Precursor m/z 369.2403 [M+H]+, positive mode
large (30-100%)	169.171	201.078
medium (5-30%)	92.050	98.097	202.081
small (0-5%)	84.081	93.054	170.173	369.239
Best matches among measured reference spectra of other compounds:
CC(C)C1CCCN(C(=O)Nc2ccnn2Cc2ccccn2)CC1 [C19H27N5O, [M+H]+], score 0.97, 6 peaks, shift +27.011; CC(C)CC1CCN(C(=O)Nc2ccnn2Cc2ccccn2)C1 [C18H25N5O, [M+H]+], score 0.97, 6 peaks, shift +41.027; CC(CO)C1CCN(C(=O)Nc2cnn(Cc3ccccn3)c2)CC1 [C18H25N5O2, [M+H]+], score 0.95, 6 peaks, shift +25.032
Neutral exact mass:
368.2325
Candidate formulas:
C20H28N6O (+1.5 ppm), C19H32F4O2 (-2.2 ppm), C15H28F4N6 (+5.1 ppm), C22H34F2S (-5.2 ppm), C20H33FN2OS (+8.9 ppm); 36 CHNOPSFCl formulas within 10 ppm
What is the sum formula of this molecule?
C20H28N6O
Resolved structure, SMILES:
O=C(Nc1ccnn1Cc1ccccn1)N1CCC(CN2CCCCC2)C1
MS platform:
Bruker timsTOF Pro 2
Which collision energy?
20/40/60 eV combined
CCS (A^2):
190.4
